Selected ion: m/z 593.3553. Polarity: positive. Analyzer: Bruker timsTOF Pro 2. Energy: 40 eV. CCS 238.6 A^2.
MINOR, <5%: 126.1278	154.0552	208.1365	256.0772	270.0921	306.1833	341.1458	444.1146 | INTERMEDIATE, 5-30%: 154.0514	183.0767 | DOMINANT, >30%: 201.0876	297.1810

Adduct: [2M+H]+
Formula: C15H24N2O4
Precursor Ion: C30H49N4O8+
Fragments: 154.0514 C7H8NO3+
Smiles: O=C(O)CCNC(=O)C1CC(=O)N(C2CCCCCC2)C1
